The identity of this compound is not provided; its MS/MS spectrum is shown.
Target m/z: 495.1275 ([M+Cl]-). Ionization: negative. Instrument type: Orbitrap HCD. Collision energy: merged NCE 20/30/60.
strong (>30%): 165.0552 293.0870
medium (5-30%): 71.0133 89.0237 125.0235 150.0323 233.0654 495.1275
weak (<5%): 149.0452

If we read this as [M+Cl]-, the neutral should be 495.1275 - 34.9694 = 460.1581 Da.
5 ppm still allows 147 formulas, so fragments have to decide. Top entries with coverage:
C16H24F4N4O7 0.0 ppm, 100%
C20H28O12 0.0 ppm, 100%
C14H21FN10O7 +0.5 ppm, 100%
C15H25N8O7P -0.6 ppm, 100%
C16H25ClN8O6 -1.0 ppm, 100%
Equal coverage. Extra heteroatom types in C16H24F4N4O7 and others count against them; C20H28O12 stands (0.0 ppm, RDBE 7).
Observed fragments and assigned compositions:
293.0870 C11H17O9-, loss of C9H11ClO3
233.0654 C9H13O7-, loss of C11H15ClO5
165.0552 C9H9O3-, loss of C11H19ClO9
150.0323 C8H6O3-, loss of C12H22ClO9
125.0235 C6H5O3-, loss of C14H23ClO9
89.0237 C3H5O3-, loss of C17H23ClO9
71.0133 C3H3O2-, loss of C17H25ClO10
Name: Apiopaeonoside; Formula: C20H28O12; SMILES: C(OC1OCC(O)(CO)C1O)C1OC(Oc2cc(OC)ccc2C(C)=O)C(O)C(O)C1O
WARNING: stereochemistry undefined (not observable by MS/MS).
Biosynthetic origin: Polyketides > Phloroglucinols
